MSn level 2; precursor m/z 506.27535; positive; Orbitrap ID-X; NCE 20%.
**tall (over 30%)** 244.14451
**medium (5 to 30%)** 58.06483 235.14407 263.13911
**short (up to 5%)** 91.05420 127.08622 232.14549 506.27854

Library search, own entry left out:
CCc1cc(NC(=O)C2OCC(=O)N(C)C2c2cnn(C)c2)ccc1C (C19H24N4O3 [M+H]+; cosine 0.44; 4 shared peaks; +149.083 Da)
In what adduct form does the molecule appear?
[M+H]+
What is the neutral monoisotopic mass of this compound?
505.2689
Possible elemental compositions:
C29H36FN5S (+1.0 ppm), C26H37F2N5OS (-1.2 ppm), C28H35N5O4 (-1.6 ppm), C17H36F4N9O2P (+3.0 ppm), C29H31N9 (-4.3 ppm); 83 CHNOPSFCl formulas within 5 ppm
Empirical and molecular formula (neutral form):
C28H35N5O4
Fragment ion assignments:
263.13911 C14H19N2O3+; 244.14451 C14H18N3O+; 235.14407 C13H19N2O2+
Which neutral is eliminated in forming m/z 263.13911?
C14H17N3O
Likely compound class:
Organic acids and derivatives > Carboxylic acids and derivatives > Amino acids, peptides, and analogues
Substructures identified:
amide, lactam, primary amine, benzene ring
Identified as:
Capromorelin
Structure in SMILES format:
CN1N=C2CCN(C(=O)C(COCc3ccccc3)NC(=O)C(C)(C)N)CC2(Cc2ccccc2)C1=O
